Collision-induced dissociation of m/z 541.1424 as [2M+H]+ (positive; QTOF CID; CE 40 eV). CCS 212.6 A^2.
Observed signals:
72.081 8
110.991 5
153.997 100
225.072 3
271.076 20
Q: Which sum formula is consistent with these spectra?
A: C11H14N2O4S
Q: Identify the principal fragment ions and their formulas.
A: 153.997 C6H4NO2S+, 110.991 C5H3OS+, 72.081 C4H10N+
Q: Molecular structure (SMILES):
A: CCCN(CC(=O)O)C(=O)c1ccc(C(N)=O)s1
